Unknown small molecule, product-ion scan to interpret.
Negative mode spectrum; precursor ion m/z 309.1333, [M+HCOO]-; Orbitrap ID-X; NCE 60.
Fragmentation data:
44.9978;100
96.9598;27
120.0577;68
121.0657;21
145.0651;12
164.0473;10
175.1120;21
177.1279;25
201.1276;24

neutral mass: 264.1362
fragments: 177.1279 C12H17O-; 120.0577 C8H8O-; 44.9978 CHO2-
formula: C15H20O4
rdbe: 6
name: Blennin B
smiles: CC1=C2CC(C)(C)CC2C(O)C2=C(C1)C(=O)OC2O
